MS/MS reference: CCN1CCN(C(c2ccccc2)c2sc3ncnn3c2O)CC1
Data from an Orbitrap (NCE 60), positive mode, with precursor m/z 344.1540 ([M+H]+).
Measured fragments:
44.049 6 C2H6N+
72.080 27 C4H10N+
87.091 7 C4H11N2+
113.107 9 C6H13N2+
115.123 75 C6H15N2+
129.033 3
131.060 17
134.018 70
148.021 27
161.005 5
175.032 100
202.043 73 C10H8N3S+
230.038 13 C11H8N3OS+
